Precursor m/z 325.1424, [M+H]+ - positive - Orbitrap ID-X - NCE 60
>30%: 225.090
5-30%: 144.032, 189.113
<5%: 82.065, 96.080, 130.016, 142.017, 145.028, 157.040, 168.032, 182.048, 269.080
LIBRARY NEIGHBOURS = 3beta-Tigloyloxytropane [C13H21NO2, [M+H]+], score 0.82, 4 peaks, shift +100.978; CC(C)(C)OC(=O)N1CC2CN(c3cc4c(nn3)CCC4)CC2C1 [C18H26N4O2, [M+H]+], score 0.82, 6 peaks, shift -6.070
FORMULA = C15H21ClN4O2
FRAGMENTS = 225.090 C10H14ClN4+, 189.113 C10H13N4+, 144.032 C5H7ClN3+
GROUPS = carbamate, piperazine, pyrrolidine, pyrimidine, aryl chloride
SMILES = CC(C)(C)OC(=O)N1C2CCC1CN(c1ccnc(Cl)n1)C2
